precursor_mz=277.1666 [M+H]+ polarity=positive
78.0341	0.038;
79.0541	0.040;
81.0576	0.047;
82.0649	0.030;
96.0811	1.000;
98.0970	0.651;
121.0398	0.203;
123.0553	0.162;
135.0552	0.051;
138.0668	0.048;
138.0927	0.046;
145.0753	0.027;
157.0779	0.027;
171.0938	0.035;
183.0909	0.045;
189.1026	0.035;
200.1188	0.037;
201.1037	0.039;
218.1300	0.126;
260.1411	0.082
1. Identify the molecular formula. C14H20N4O2
2. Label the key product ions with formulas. 260.1411 C14H18N3O2+; 218.1300 C12H16N3O+; 138.0668 C6H8N3O+; 135.0552 C7H7N2O+; 123.0553 C6H7N2O+; 121.0398 C6H5N2O+; 98.0970 C6H12N+; 96.0811 C6H10N+
3. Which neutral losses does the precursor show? H3N (ammonia) to 260.1411
4. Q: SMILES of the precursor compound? CC(=O)N1CCC(CNc2ccncc2C(N)=O)CC1
5. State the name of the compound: 4-{[(1-acetylpiperidin-4-yl)methyl]amino}pyridine-3-carboxamide
6. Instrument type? Bruker timsTOF Pro 2
7. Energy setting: 40 eV
8. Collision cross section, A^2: 169.1
